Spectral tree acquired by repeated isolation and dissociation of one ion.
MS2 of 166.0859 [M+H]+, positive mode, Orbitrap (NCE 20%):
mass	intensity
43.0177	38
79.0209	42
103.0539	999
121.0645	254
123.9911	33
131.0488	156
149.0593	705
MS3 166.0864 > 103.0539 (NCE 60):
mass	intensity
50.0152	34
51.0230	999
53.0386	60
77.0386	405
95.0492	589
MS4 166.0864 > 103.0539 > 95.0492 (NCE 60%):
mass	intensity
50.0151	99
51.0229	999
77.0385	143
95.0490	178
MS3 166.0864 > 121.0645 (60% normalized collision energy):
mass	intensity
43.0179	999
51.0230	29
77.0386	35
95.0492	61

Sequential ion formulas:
C9H12NO2+ -(CH5NO2)-> C8H7+
C9H12NO2+ -(CH3NO)-> C8H9O+
{"formula": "C9H11NO2", "class": "Carboxylic acids and derivatives", "smiles": "CC(N)(C(=O)O)c1ccccc1"}
